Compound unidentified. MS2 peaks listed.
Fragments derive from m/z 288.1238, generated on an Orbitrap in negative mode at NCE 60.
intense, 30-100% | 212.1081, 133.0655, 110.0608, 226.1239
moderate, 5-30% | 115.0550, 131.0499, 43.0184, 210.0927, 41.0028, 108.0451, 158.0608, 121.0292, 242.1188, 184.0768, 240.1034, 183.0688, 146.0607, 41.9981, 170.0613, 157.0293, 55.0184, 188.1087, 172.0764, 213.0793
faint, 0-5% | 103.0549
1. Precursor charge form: [M-H]-
2. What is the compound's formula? C16H19NO4
3. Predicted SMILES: O=C(O)C1CCCCN1C(=O)c1cccc2c1COCC2
